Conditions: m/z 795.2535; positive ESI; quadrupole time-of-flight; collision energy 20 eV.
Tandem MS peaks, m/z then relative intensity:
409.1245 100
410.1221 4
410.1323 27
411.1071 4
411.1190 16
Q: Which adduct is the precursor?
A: [2M+Na]+
Q: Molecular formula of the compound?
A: C17H26N2O4S2
